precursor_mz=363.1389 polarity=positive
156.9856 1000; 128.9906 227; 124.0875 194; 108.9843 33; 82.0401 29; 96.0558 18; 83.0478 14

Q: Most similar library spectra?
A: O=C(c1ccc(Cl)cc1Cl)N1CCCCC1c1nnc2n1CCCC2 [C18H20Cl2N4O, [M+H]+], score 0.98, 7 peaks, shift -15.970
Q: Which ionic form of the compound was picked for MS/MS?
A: [M+H]+
Q: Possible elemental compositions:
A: C20H24Cl2N2 (-0.1 ppm), C14H21F2N4O3P (-0.9 ppm), C18H20ClFN4O (+1.8 ppm), C12H22ClF3N4O3 (-4.5 ppm); 104 CHNOPSFCl formulas within 10 ppm
Q: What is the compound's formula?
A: C18H20ClFN4O
Q: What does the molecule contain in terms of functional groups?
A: amide, benzene ring, piperidine, aryl fluoride, aryl chloride
Q: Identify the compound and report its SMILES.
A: O=C(c1cccc(Cl)c1F)N1CCCCC1c1nnc2n1CCCC2
Q: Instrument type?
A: Bruker timsTOF Pro 2
Q: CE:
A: 60 eV
Q: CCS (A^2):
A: 184.2
